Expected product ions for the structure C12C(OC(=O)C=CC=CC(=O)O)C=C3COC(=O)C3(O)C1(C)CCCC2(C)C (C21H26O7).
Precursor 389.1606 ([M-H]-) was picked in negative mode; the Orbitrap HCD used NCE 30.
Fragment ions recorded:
mass/charge,int %,Annotation
95.0135,2,C5H3O2-
97.0292,100,C5H5O2-
101.0241,3,C4H5O3-
141.0191,39,C6H5O4-
247.1328,12,C15H19O3-
